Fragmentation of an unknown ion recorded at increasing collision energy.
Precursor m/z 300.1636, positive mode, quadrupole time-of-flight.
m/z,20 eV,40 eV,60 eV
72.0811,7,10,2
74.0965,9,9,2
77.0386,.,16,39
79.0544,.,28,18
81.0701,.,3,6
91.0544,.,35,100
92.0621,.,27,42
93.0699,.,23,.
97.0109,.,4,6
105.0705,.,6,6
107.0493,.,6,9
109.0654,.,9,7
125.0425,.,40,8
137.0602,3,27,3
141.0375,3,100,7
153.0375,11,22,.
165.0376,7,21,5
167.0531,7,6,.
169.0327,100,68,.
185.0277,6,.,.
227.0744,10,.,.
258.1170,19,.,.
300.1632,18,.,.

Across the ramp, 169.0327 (C8H9O2S+) is the base peak at the low end and 91.0544 (C7H7+) at the high end.
1. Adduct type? [M+H]+
2. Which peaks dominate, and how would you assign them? 258.1170 C12H20NO3S+; 169.0327 C8H9O2S+; 165.0376 C9H9OS+; 153.0375 C8H9OS+; 141.0375 C7H9OS+; 125.0425 C7H9S+; 93.0699 C7H9+; 92.0621 C7H8+
3. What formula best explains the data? C15H25NO3S
4. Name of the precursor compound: N,N-diethyl-4,5-dimethyl-2-propoxybenzene-1-sulfonamide
5. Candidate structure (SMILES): CCCOc1cc(C)c(C)cc1S(=O)(=O)N(CC)CC
